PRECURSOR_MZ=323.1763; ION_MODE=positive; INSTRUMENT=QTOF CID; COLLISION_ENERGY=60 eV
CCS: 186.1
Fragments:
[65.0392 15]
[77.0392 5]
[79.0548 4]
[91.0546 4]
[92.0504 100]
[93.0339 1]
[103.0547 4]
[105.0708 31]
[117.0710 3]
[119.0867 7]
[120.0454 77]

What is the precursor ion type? [M+H]+
Anyone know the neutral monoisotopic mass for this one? 322.1681
Parent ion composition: C20H23N2O2+
Label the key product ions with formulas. 120.0454 C7H6NO+; 105.0708 C8H9+; 92.0504 C6H6N+
m/z 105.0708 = C8H9+
Which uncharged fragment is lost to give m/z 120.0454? C13H17NO
Hallmark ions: 91.0546 = benzyl/tropylium; 77.0392 = phenyl
Neutral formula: C20H22N2O2
Degree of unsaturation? 11
Can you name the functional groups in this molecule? amide, benzene ring
In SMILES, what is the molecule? Cc1ccc(CCC(=O)Nc2ccc(C(=O)NC3CC3)cc2)cc1
